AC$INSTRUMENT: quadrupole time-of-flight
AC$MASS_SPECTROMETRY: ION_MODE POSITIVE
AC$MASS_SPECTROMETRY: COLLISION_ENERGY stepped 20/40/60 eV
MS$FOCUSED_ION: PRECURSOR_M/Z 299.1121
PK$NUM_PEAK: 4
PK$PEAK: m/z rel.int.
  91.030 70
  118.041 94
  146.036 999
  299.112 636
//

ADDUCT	[M+H]+
FORMULA	C13H13F3N4O
FRAGMENTS	146.036 C7H4N3O+
GROUPS	amide, piperidine, pyrazole, pyrimidine, trifluoromethyl
SMILES	n12cccnc1cc(C(=O)N1CCC(C(F)(F)F)CC1)n2
